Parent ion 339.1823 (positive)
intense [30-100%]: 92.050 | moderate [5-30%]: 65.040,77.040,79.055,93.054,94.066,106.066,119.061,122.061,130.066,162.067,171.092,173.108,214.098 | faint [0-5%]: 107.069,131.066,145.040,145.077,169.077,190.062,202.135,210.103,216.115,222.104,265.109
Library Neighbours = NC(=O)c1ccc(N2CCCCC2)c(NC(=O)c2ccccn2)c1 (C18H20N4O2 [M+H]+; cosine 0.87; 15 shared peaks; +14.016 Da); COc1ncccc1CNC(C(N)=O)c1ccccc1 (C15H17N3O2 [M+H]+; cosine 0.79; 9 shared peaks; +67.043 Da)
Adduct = [M+H]+
Formula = C19H22N4O2
Precursor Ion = C19H23N4O2+
Fragments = 214.098 C12H12N3O+; 122.061 C7H8NO+; 92.050 C6H6N+
Smiles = Cc1cccc(C(=O)Nc2cc(C(N)=O)ccc2N2CCCCC2)n1
Name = N-[5-carbamoyl-2-(piperidin-1-yl)phenyl]-6-methylpyridine-2-carboxamide
Instrument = Bruker timsTOF Pro 2
Collision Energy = 60 eV
Ccs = 184.4
